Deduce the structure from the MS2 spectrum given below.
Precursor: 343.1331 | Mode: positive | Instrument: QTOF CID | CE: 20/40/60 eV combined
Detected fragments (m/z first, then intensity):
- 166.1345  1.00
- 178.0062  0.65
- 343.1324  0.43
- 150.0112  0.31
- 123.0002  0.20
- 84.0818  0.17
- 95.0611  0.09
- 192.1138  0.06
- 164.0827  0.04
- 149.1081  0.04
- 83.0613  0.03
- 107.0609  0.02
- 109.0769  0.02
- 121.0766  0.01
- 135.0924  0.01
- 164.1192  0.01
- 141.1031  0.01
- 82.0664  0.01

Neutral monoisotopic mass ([M+H]+): 343.1331 - 1.0073 = 342.1258 Da
Candidates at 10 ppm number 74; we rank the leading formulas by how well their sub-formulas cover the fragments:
C16H18N6OS -1.3 ppm, 100%
C10H17F3N6O4 -1.5 ppm, 100%
C13H16F2N6O3 +1.8 ppm, 100%
C18H19ClN4O +3.2 ppm, 100%
Explained-intensity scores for C18H19ClN4O and C16H18N6OS are indistinguishable; the molecular formula is C18H19ClN4O (+3.2 ppm, RDBE 11).
Major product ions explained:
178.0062 C9H5ClNO+, loss of C9H15N3
166.1345 C9H16N3+, loss of C9H4ClNO
150.0112 C8H5ClN+, loss of C10H15N3O
95.0611 C5H7N2+, loss of C13H13ClN2O
84.0818 C5H10N+, loss of C13H10ClN3O; tetrahydropyridinium (piperidine type)
Conclusion: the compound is Cn1cc(C2CCN(C(=O)c3[nH]c4ccccc4c3Cl)CC2)cn1, formula C18H19ClN4O.
